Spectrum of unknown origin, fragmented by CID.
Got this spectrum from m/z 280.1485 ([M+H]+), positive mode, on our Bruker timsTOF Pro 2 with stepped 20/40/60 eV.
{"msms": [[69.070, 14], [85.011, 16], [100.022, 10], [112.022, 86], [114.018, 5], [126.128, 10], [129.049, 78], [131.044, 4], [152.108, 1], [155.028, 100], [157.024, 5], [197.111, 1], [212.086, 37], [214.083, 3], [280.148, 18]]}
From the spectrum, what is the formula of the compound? C14H21N3OS. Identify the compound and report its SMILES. C(Cc1cscn1)NC(=O)N(C1CC1)C(C)C1CC1.
